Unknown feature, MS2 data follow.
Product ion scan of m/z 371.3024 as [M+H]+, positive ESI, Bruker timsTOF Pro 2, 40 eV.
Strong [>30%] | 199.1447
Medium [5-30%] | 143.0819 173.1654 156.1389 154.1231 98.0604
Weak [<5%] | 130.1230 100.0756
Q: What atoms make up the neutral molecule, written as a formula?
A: C19H38N4O3
Q: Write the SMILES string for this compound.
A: CC(C)CN1CCOC(CNC(=O)NCC2CN(CC(C)C)CCO2)C1
